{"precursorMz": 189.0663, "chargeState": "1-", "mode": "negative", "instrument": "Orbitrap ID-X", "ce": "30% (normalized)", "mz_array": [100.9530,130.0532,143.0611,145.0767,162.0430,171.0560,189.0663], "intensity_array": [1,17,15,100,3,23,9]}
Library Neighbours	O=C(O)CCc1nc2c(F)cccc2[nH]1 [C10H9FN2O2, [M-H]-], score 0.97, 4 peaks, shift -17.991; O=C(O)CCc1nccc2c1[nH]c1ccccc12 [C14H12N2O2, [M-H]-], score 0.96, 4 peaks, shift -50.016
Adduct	[M-H]-
Formula	C10H10N2O2
Groups	carboxylic acid; benzene ring; imidazole
Name	Procodazole
Smiles	O=C(O)CCc1nc2ccccc2[nH]1
